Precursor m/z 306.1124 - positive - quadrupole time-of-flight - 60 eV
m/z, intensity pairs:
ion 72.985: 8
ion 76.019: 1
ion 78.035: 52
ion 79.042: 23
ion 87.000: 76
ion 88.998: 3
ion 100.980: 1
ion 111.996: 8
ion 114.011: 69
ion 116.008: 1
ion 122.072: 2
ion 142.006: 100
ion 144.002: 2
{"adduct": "[M+H]+", "neutral_mass": "305.1043", "precursor_ion": "C14H17ClN5O+", "formula": "C14H16ClN5O", "rdbe": "9", "groups": "amide; aniline nitrogen; piperazine; pyrimidine; aryl chloride", "smiles": "Cn1cc(Cl)cc1C(=O)N1CCN(c2ncccn2)CC1"}
